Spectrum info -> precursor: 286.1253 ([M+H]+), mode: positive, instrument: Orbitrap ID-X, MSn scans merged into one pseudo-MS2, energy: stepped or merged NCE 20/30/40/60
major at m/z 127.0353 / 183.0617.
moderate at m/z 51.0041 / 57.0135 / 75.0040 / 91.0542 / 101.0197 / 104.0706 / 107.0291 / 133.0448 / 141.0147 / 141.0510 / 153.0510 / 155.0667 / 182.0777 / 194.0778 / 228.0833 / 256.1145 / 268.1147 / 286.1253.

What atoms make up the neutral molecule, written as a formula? C14H17F2NO3
Annotated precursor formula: C14H18F2NO3+
Determine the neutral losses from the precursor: CH2O (formaldehyde) to 256.1145
Enter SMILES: CCOC(=O)CNC1CCOC1c1ccc(F)c(F)c1
